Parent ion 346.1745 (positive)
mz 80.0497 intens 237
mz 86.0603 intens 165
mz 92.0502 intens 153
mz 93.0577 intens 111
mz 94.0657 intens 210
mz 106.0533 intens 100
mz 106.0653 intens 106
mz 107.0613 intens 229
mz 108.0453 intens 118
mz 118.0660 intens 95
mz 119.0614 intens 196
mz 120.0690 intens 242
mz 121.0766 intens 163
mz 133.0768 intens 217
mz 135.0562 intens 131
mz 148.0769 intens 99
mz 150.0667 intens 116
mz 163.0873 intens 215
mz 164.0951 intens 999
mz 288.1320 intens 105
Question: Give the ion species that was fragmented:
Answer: [M+H]+
Question: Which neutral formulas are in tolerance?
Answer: C16H22F3N3O2 (+2.4 ppm), C9H19F4N9O (+6.8 ppm), C19H19N7 (-8.6 ppm); 46 CHNOPSFCl formulas within 10 ppm
Question: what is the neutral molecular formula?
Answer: C16H22F3N3O2
Question: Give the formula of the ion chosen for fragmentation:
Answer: C16H23F3N3O2+
Question: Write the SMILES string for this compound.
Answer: CCC(CNC(=O)c1cncc(N2CCOCC2)c1)CC(F)(F)F
Question: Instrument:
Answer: Bruker timsTOF Pro 2
Question: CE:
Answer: 60 eV
Question: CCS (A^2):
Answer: 183.5
